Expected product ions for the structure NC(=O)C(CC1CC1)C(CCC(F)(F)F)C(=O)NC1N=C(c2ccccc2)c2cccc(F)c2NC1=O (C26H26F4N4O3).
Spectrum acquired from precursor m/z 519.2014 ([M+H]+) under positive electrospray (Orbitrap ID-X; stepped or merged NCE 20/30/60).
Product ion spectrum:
177.089	2	C9H12F3+
225.083	100	C11H11F2N2O+
252.094	3
253.078	83	C15H10FN2O+
270.104	14
